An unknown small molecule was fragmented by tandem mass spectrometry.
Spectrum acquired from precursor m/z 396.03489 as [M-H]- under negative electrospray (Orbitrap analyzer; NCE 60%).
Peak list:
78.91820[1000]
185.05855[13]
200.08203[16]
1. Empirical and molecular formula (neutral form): C19H16BrN3O2
2. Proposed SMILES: Cn1nc(-c2ccc(NC(=O)Cc3ccc(Br)cc3)cc2)ccc1=O
